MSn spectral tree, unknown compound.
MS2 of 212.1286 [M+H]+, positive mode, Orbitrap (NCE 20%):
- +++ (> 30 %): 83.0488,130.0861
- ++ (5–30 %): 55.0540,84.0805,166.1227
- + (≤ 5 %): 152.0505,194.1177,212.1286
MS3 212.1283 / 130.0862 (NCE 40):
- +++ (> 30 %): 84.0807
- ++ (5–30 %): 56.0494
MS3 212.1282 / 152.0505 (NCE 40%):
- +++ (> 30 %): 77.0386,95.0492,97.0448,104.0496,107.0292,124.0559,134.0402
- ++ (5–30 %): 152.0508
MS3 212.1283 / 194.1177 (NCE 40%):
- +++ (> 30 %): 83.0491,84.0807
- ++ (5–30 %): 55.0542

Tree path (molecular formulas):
C11H18NO3+, minus C5H6O gives C6H12NO2+
C11H18NO3+, minus H12O3 gives C11H6N+
C11H18NO3+, minus H2O gives C11H16NO2+
- Give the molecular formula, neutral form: C11H17NO3
- Connectivity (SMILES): CC1CC1C(=O)N1CCCCC1C(=O)O
